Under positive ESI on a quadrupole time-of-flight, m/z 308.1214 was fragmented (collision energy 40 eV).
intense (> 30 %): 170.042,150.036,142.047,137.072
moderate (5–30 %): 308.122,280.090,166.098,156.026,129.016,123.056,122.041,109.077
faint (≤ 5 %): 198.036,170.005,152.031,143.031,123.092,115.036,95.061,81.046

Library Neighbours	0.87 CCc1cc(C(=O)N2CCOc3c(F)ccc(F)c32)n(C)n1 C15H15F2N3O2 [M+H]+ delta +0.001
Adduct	[M+H]+
Formula	C15H15F2N3O2
Fragments	280.090 C13H12F2N3O2+, 170.042 C8H6F2NO+, 156.026 C7H4F2NO+, 143.031 C7H5F2O+, 142.047 C7H6F2N+, 129.016 C6H3F2O+, 123.056 C6H7N2O+, 115.036 C6H5F2+
Name	4-(3-ethyl-1-methyl-1H-pyrazole-5-carbonyl)-7,8-difluoro-3,4-dihydro-2H-1,4-benzoxazine
Smiles	CCc1cc(C(=O)N2CCOc3c2ccc(F)c3F)n(C)n1
